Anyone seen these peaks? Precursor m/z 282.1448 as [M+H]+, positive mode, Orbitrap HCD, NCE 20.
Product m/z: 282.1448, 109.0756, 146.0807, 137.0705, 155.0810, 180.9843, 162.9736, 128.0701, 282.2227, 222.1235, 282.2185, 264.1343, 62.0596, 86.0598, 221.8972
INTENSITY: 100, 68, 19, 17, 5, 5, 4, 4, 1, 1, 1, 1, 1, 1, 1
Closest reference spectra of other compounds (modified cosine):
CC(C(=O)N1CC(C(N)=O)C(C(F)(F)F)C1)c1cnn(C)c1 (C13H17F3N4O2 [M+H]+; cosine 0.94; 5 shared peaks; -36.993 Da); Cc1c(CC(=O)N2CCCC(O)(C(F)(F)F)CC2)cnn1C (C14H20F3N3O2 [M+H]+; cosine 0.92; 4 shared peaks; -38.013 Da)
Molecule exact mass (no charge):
281.1376
Chemical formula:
C13H19N3O4
Translate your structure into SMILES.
n1[nH]c(C)c(CC(=O)N2CCOC(CC(=O)O)C2)c1C
Name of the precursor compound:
2-{4-[2-(3,5-dimethyl-1H-pyrazol-4-yl)acetyl]morpholin-2-yl}acetic acid
